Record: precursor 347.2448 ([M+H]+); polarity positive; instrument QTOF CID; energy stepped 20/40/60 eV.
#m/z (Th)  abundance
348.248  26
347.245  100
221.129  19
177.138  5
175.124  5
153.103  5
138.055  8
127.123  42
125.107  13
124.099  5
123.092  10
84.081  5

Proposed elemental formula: C19H30N4O2
Give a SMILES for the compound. O=C(C1CC1C(=O)N1CCN2CCCC2C1)N1CCN2CCCC2C1
